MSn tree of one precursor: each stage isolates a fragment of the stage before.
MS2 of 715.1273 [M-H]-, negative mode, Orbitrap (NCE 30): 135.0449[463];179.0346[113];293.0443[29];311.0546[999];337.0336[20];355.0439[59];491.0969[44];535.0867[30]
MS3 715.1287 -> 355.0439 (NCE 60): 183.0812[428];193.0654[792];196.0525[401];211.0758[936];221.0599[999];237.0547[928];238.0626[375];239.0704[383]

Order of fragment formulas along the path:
C36H27O16- -(C18H16O8)-> C18H11O8-
{"formula": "C36H28O16", "class": "Phenylpropanoids and polyketides > 2-arylbenzofuran flavonoids", "smiles": "O=C(C=Cc1cc(O)c2oc(-c3ccc(O)c(O)c3)c(C(=O)OC(Cc3ccc(O)c(O)c3)C(=O)O)c2c1)OC(Cc1ccc(O)c(O)c1)C(=O)O", "name": "Schizotenuin A", "main_genus": "Lycopus"}
